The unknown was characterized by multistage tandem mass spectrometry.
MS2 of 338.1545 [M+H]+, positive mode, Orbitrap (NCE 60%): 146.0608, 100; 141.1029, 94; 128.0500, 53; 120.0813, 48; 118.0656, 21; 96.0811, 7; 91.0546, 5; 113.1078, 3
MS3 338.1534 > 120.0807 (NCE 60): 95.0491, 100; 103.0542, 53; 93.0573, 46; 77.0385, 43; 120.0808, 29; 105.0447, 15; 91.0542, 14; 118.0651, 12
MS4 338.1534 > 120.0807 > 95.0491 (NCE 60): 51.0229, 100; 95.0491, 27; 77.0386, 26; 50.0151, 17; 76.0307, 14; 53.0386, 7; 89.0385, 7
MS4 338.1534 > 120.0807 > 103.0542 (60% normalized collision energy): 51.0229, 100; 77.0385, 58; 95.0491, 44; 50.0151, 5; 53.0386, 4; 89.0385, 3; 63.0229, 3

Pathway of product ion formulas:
C16H24N3O3S+ -(C8H14N2O3S)-> C8H10N+ -(H3N)-> C8H7+
- Suggest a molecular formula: C16H23N3O3S
- Please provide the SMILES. C(=O)(N1CCc2ccccc21)N1CCCCC1CNS(C)(=O)=O
